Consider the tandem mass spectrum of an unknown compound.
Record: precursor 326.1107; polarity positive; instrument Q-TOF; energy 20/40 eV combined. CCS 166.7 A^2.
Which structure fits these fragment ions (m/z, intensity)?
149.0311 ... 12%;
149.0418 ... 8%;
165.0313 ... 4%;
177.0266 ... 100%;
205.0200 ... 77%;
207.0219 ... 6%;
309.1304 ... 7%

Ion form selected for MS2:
[M+H]+
Mass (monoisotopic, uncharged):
325.1038
Formula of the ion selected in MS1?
C15H15F3N3O2+
Propose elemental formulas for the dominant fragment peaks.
177.0266 C6H4F3N2O+, 149.0311 C5H4F3N2+
From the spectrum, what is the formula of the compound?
C15H14F3N3O2
Proposed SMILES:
CCc1ccccc1NC(=O)Cn1nc(C(F)(F)F)ccc1=O
Common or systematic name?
N-(2-ethylphenyl)-2-[6-oxo-3-(trifluoromethyl)-1,6-dihydropyridazin-1-yl]acetamide
